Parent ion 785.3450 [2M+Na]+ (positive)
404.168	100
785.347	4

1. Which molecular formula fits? C18H22F3N5O
2. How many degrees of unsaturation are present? 9
3. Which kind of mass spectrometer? Bruker timsTOF Pro 2
4. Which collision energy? 20 eV
5. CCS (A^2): 266.3
